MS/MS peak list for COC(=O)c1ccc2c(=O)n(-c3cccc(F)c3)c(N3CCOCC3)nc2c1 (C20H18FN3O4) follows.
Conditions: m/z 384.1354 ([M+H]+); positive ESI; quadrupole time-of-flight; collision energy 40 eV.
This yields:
204.0666,2.1;297.0676,100.0 [C16H10FN2O3+];340.1102,10.8 [C18H15FN3O3+];384.1366,10.4 [C20H19FN3O4+]
Collision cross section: 190.5
